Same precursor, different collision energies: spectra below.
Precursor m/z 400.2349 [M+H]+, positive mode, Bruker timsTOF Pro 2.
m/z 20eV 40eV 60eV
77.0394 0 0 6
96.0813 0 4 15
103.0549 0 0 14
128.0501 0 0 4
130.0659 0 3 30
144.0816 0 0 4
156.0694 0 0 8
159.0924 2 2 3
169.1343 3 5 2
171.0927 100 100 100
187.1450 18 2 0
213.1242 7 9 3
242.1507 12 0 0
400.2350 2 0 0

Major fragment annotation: 242.1507 C11H20N3O3+; 187.1450 C9H19N2O2+; 171.0927 C11H11N2+; 96.0813 C6H10N+. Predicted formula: C21H29N5O3. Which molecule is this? 3-[(dimethylcarbamoyl)methyl]-3-hydroxy-N-[(3-methyl-1-phenyl-1H-pyrazol-4-yl)methyl]piperidine-1-carboxamide. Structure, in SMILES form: Cc1nn(-c2ccccc2)cc1CNC(=O)N1CCCC(O)(CC(=O)N(C)C)C1.
